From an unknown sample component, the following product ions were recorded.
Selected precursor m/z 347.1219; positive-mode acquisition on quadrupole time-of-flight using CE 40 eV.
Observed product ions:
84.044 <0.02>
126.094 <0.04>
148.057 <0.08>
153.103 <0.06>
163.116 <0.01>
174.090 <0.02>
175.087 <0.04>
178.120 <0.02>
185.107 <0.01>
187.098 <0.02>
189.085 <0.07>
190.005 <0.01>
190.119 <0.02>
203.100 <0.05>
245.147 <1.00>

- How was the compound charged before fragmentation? [M+Na]+
- what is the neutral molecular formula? C13H22F2N2O3S
- Does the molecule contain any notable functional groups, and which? urea, piperidine
- Identify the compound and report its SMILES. CC(CS(C)(=O)=O)N(C(=O)N1CCC(F)(F)CC1)C1CC1
